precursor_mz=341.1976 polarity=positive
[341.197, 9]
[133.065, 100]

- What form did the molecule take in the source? [M+H]+
- Neutral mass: 340.1899
- Possible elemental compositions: C19H24N4O2 (+1.2 ppm), C14H24F4N4O (+5.0 ppm), C15H20N10 (+9.1 ppm), C11H25FN6O5 (+9.6 ppm); 38 CHNOPSFCl formulas within 10 ppm
- Assigned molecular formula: C19H24N4O2
- Resolved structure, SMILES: N1(Cc2ccc3c(c2)CCO3)CC(C(=O)NC)C(c2cnn(C)c2)C1
- Instrument: Bruker timsTOF Pro 2
- Energy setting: 20 eV
- Collision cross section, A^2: 186.9
